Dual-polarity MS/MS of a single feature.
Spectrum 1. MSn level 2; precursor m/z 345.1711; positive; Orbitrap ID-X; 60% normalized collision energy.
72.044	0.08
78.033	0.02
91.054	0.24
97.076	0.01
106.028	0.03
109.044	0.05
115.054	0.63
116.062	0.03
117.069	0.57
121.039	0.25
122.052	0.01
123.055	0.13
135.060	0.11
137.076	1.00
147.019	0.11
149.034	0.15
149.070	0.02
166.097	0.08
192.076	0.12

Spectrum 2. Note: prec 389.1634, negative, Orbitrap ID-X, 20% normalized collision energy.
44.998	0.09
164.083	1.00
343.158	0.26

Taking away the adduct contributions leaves 344.1638 from 345.1711 as [M+H]+, 344.1652 from 389.1634 as [M+HCOO]-.
Molecular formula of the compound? C18H21FN4O2
MS2 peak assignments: from the [M+H]+ precursor, 137.076 C9H10F+, 121.039 C6H5N2O+, 117.069 C9H9+, 115.054 C9H7+, 91.054 C7H7+
Annotated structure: c1c(F)ccc(C(C)NC(=O)Nc2ccc(C(=O)N(C)C)cn2)c1C
